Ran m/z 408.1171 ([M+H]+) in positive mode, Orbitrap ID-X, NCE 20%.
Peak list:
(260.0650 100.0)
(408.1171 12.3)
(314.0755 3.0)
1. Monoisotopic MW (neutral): 407.1104
2. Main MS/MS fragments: 314.0755 C16H13FN3OS+, 260.0650 C13H11FN3S+
3. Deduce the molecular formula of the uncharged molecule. C22H18FN3O2S
4. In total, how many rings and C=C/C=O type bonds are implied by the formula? 15
5. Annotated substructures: amide; benzene ring; pyridine; thiazole; aryl fluoride
6. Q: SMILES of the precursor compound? O=C(CCOc1ccccc1)N(Cc1ccccn1)c1nc2c(F)cccc2s1
